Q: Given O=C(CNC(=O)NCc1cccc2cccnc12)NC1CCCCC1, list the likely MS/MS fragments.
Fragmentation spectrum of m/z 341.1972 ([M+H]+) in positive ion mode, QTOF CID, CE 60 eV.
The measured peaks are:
big peaks (above 30% of base peak): m/z 142.0659 [C10H8N+]
mid-size peaks (5-30%): m/z 115.0544,141.0575 [C10H7N+]
small peaks (below 5%): m/z 116.0499
CCS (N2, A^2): 268.3
